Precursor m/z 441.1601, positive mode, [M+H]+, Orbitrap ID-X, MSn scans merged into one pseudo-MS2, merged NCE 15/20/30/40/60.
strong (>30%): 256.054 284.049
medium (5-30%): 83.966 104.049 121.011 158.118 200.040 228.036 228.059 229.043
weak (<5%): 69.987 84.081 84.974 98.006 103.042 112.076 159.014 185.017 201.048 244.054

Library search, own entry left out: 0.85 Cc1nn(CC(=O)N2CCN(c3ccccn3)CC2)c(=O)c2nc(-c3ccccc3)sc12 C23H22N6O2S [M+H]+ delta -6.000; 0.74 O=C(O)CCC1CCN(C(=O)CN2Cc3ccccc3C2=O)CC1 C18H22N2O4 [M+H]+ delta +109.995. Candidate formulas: C22H24N4O4S (+2.3 ppm), C13H31Cl2FN6O3S (-2.5 ppm), C12H22F2N10O4S (+3.2 ppm), C20H26FN2O6P (+3.6 ppm); 119 CHNOPSFCl formulas within 5 ppm. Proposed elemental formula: C22H24N4O4S. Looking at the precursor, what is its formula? C22H25N4O4S+. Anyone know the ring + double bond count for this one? 13. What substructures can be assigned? ester; amide; benzene ring; piperidine; thiazole. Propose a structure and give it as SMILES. CCOC(=O)C1CCN(C(=O)Cn2nc(C)c3sc(-c4ccccc4)nc3c2=O)CC1. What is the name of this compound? ETHYL 1-(2-{7-METHYL-4-OXO-2-PHENYL-4H,5H-[1,3]THIAZOLO[4,5-D]PYRIDAZIN-5-YL}ACETYL)PIPERIDINE-4-CARBOXYLATE.
